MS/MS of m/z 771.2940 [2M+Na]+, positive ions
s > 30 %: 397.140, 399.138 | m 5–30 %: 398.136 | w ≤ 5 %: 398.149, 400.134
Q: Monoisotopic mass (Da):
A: 374.1510
Q: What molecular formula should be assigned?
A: C19H23ClN4O2
Q: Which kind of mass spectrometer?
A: Bruker timsTOF Pro 2
Q: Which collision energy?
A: 40 eV
Q: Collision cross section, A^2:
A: 266.0
